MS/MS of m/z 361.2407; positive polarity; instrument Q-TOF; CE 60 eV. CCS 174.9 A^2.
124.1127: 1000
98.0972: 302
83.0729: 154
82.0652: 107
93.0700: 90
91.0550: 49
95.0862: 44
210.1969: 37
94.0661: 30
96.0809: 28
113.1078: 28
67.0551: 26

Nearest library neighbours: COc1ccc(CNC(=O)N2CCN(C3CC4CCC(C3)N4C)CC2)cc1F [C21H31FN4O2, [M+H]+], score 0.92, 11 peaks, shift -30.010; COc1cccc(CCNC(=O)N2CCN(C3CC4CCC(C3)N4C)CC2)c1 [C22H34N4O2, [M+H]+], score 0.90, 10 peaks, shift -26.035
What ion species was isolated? [M+H]+
Molecule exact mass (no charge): 360.2325
Which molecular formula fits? C20H29FN4O
Calculated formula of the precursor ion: C20H30FN4O+
Functional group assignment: tertiary amine; urea; benzene ring; piperidine; piperazine; pyrrolidine; aryl fluoride
Tentative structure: CN1C2CCC1CC(N1CCN(C(=O)NCc3cccc(F)c3)CC1)C2
